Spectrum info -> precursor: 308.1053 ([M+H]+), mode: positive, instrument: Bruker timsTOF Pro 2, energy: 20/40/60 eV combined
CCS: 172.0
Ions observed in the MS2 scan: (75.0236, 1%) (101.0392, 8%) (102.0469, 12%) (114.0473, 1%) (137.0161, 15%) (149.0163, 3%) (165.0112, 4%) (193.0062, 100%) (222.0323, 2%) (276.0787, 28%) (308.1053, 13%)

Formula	C16H18ClNO3
Smiles	COC1CCN(C(=O)c2oc3ccc(Cl)cc3c2C)CC1
